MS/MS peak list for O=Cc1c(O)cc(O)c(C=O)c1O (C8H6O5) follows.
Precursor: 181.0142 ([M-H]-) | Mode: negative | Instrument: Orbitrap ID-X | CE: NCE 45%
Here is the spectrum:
peak_mz,abundance,assignment
181.013,0.10,C8H5O5-
178.998,1.00,
176.982,0.23,
153.019,0.11,C7H5O4-
151.003,0.23,C7H3O4-
135.008,0.16,C7H3O3-
111.008,0.09,
107.013,0.09,C6H3O2-
89.003,0.09,C6HO-
83.013,0.17,
68.998,0.16,
65.003,0.44,
